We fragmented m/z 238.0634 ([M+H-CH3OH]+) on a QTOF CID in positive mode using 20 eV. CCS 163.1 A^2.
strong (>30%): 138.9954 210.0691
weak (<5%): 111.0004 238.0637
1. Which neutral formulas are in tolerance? C8H13F2N3O5 (0.0 ppm), C14H11F4N (-1.6 ppm), C13H16ClNO3 (+1.7 ppm); 24 CHNOPSFCl formulas within 10 ppm
2. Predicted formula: C13H16ClNO3
3. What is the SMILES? COC(=O)C(C)(C)CNC(=O)c1cccc(Cl)c1
4. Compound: methyl 3-[(3-chlorophenyl)formamido]-2,2-dimethylpropanoate
